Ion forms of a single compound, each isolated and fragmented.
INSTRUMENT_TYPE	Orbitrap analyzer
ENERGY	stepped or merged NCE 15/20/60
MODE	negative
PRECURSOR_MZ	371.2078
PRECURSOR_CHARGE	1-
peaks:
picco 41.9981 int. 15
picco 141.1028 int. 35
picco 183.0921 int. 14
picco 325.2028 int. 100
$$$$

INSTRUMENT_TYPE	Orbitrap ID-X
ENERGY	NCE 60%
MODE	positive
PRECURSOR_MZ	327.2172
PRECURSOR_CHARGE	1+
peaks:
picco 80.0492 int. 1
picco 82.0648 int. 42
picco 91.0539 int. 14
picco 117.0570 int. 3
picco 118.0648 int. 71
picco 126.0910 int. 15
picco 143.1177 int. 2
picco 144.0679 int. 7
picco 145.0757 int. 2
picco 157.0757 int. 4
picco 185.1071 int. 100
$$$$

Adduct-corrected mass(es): 326.2096 from 371.2078 as [M+HCOO]-, 326.2099 from 327.2172 as [M+H]+.
Formula	C19H26N4O
Fragments	from the [M+HCOO]- precursor, 325.2028 C19H25N4O-; 183.0921 C12H11N2-; 141.1028 C7H13N2O-; 41.9981 CNO-
Smiles	CCC(NC(=O)CCC1CCNC1)c1ncc(-c2ccccc2)[nH]1
